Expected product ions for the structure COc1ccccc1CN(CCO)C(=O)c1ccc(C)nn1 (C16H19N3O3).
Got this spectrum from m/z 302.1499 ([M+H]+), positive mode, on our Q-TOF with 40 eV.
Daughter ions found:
m=91.055 h=100 = C7H7+, m=93.070 h=9 = C7H9+, m=121.065 h=38 = C8H9O+
